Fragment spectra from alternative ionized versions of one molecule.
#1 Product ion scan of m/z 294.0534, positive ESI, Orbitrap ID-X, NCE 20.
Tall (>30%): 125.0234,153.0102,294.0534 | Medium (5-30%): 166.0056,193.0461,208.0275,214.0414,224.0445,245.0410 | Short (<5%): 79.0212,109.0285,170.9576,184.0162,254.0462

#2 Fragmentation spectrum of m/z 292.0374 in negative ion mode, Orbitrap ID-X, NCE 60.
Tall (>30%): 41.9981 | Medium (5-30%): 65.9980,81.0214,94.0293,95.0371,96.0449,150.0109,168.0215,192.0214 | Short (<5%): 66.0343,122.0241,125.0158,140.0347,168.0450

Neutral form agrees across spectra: 293.0461 from 294.0534 as [M+H]+; 293.0447 from 292.0374 as [M-H]-.
Proposed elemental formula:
C14H12ClNO4
Assign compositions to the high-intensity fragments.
from the [M-H]- precursor, 168.0215 C8H7ClNO-, 150.0109 C8H5ClN-, 96.0449 C5H6NO-, 94.0293 C5H4NO-, 41.9981 CNO-
Annotation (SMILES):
C(NC(=O)c1ccc(Cl)cc1C)c1ccc(C(=O)O)o1
